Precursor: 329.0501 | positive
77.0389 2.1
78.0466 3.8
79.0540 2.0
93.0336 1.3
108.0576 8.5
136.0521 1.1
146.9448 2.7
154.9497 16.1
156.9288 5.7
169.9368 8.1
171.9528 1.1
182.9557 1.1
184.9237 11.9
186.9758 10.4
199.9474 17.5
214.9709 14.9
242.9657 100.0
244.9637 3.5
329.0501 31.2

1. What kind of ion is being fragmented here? [M+H]+
2. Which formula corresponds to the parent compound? C13H17BrN2O3
3. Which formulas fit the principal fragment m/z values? 242.9657 C9H8BrO3+, 199.9474 C7H5BrO2+, 154.9497 C6H4Br+
4. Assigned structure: O=C(c1cc(OC)c(Br)c(OC)c1)N1CCC(N)C1
5. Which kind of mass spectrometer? Bruker timsTOF Pro 2
6. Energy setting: stepped 20/40/60 eV
7. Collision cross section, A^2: 169.7
